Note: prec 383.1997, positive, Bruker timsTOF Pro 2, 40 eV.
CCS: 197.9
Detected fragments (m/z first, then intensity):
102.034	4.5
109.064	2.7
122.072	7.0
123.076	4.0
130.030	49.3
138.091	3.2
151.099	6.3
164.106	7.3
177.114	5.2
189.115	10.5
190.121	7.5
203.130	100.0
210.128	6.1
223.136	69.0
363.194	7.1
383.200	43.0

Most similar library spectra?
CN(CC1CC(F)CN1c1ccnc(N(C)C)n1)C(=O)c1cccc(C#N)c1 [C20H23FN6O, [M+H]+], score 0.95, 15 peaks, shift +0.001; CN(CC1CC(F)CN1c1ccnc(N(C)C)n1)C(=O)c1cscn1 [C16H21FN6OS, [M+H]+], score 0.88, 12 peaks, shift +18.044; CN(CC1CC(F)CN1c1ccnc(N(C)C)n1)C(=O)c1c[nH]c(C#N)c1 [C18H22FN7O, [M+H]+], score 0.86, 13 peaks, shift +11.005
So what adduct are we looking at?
[M+H]+
State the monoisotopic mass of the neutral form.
382.1917
Based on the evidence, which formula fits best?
C20H23FN6O
What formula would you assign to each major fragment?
363.194 C20H23N6O+; 223.136 C11H16FN4+; 203.130 C11H15N4+; 130.030 C8H4NO+; 102.034 C7H4N+
Ring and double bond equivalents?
12
Please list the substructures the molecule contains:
amide; nitrile; benzene ring; pyrrolidine; pyrimidine
Proposed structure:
CN(CC1CC(F)CN1c1ccnc(N(C)C)n1)C(=O)c1ccc(C#N)cc1
